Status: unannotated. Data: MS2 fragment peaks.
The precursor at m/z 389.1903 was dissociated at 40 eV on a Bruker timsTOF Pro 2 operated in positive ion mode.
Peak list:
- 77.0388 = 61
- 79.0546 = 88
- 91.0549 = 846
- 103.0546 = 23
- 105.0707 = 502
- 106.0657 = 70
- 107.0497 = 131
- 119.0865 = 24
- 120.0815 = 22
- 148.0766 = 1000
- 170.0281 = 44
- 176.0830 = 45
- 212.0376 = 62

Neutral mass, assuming [M+H]+: 389.1903 - 1.0073 = 388.1830 Da.
Formula: C21H28N2O3S, +2.5 ppm, RDBE 9 (one of 94 candidates at 10 ppm).
Identify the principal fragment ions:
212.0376 C9H10NO3S+, loss of C12H19N
148.0766 C9H10NO+, loss of C12H19NO2S
106.0657 C7H8N+, loss of C14H21NO3S
105.0707 C8H9+, loss of C13H20N2O3S
91.0549 C7H7+, loss of C14H22N2O3S; benzyl/tropylium
79.0546 C6H7+, loss of C15H22N2O3S
77.0388 C6H5+, loss of C15H24N2O3S; phenyl
All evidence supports C21H28N2O3S with the connectivity CC(=O)Nc1cc(S(=O)(=O)NCC(Cc2ccccc2)C(C)C)ccc1C.
